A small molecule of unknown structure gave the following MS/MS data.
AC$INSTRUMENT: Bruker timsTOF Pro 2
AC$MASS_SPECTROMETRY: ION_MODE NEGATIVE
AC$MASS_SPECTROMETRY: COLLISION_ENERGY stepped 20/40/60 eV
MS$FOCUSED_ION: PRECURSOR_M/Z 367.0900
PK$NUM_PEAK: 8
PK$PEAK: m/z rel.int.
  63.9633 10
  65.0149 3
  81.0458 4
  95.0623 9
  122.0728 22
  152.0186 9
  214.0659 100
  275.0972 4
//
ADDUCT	[M-H]-
NEUTRAL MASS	368.0977
PRECURSOR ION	C15H19N4O3S2-
FRAGMENTS	214.0659 C8H12N3O2S-, 152.0186 C7H6NOS-, 122.0728 C6H8N3-, 95.0623 C5H7N2-, 63.9633 O2S-
FORMULA	C15H20N4O3S2
RDBE	8
GROUPS	urea, thiophene, pyrazole
SMILES	Cn1cc(C2CS(=O)(=O)CCN2C(=O)NCCc2ccsc2)cn1
